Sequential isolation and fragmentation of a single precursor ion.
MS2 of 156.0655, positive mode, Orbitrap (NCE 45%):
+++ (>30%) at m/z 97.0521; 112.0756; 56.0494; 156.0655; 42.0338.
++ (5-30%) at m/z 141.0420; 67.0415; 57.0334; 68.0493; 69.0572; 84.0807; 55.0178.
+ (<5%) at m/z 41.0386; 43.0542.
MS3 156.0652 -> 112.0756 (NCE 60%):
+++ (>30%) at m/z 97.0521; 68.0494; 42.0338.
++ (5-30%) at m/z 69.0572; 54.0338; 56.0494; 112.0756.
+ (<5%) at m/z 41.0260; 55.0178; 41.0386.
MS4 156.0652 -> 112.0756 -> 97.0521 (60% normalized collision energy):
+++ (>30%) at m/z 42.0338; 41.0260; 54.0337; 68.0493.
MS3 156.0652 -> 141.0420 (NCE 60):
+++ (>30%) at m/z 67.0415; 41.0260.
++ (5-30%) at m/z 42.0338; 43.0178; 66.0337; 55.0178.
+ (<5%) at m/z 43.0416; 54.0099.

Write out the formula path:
C7H10NO3+ -(CO2)-> C6H10NO+ -(CH3)-> C5H7NO+
C7H10NO3+ -(CH3)-> C6H7NO3+
- Give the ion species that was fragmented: [M+H]+
- Anyone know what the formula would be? C7H9NO3
- In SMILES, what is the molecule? CCc1nc(C)c(C(=O)O)o1
